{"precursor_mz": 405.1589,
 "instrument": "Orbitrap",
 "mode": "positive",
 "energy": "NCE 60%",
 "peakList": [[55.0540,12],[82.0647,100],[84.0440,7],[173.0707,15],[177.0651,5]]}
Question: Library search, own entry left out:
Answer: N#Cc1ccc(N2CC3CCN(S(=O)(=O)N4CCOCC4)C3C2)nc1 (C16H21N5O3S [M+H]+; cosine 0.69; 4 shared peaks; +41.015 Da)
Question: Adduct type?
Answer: [M+H]+
Question: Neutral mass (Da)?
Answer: 404.1518
Question: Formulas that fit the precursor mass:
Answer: C19H24N4O4S (-0.5 ppm), C10H26FN8O4PS (-0.8 ppm), C18H22FN6O2P (-2.4 ppm); 76 CHNOPSFCl formulas within 5 ppm
Question: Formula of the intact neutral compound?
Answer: C19H24N4O4S
Question: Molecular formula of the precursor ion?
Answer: C19H25N4O4S+
Question: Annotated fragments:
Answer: 173.0707 C10H9N2O+; 84.0440 C4H6NO+; 82.0647 C5H8N+; 55.0540 C4H7+
Question: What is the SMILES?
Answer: O=c1ccc(-c2ccccc2)nn1C1CCN(S(=O)(=O)N2CCOCC2)CC1
